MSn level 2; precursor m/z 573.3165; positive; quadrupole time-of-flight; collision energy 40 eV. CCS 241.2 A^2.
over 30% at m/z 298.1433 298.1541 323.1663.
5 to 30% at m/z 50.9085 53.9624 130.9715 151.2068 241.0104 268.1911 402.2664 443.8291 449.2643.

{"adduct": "[2M+Na]+", "formula": "C15H21N3O2"}
